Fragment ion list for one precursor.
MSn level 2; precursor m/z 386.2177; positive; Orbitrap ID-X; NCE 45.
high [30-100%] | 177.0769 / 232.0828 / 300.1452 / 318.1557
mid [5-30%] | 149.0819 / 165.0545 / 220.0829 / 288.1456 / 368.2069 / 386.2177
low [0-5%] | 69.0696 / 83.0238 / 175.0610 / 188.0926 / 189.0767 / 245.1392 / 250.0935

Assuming [M+H]+, subtracting the adduct gives 386.2177 - 1.0073 = 385.2104 Da for the neutral.
How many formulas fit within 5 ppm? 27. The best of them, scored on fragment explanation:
C15H28ClN9O -0.3 ppm, 91%
C20H35NO2S2 -1.3 ppm, 92%
C20H27N5O3 -2.5 ppm, 100%
C17H36FNO3S2 -4.3 ppm, 92%
Fragment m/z 188.0926 (C9H10N5+) is derivable from C20H27N5O3 only; C20H35NO2S2 lacks the atoms for it.
Top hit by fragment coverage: C20H27N5O3 [-2.5 ppm, RDBE 10]
Assigned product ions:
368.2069 C20H26N5O2+, loss of water (H2O)
318.1557 C15H20N5O3+, loss of C5H8
300.1452 C15H18N5O2+, loss of C5H10O
288.1456 C14H18N5O2+, loss of C6H10O
232.0828 C10H10N5O2+, loss of C10H18O
220.0829 C9H10N5O2+, loss of C11H18O
Structural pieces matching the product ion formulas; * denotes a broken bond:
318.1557 *n1c(C)cn2c3c(=O)n(CC(=O)C(C)(C)C)c(=O)n(C)c3nc12
300.1452 *Cn1c(=O)c2c(nc3n(C4CCCC4)c(C)cn23)n(C)c1=O
288.1456 *n1c(=O)c2c(nc3n(C4CCCC4)c(C)cn23)n(C)c1=O
232.0828 *Cn1c(=O)c2c(nc3n(*)c(C)cn23)n(C)c1=O
The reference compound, c1(C)cn2c3c(=O)n(CC(=O)C(C)(C)C)c(=O)n(C)c3nc2n1C1CCCC1, has the formula C20H27N5O3.
